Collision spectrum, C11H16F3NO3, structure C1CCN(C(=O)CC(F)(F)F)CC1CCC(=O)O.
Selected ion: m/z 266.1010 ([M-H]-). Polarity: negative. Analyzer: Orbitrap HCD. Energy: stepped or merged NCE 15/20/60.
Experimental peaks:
idx mz Abundance
1 246.0942 100
2 226.0879 34
3 206.0816 92
4 180.1024 5
5 162.0918 23
6 156.1024 6
7 138.0919 47
8 134.0970 5
9 108.9902 5
10 86.9883 40
11 70.0293 4
12 41.9981 4
